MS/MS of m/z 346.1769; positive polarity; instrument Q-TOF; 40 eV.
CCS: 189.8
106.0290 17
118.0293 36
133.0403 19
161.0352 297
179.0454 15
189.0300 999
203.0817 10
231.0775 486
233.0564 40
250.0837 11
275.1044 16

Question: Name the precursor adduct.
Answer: [M+H]+
Question: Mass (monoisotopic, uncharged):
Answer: 345.1689
Question: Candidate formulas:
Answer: C11H23N9O2S (+0.2 ppm), C13H26F3N3O2S (-0.5 ppm), C18H23N3O4 (+2.2 ppm), C16H28NO5P (-2.6 ppm), C11H28N3O7P (+9.1 ppm); 47 CHNOPSFCl formulas within 10 ppm
Question: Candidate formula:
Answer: C18H23N3O4
Question: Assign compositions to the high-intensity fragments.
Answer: 231.0775 C12H11N2O3+, 189.0300 C9H5N2O3+, 161.0352 C8H5N2O2+
Question: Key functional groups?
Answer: amide; benzene ring; morpholine; pyrimidine
Question: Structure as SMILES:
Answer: CCC1CN(C(=O)c2ccc3c(=O)n(C(C)C)c(=O)[nH]c3c2)CCO1
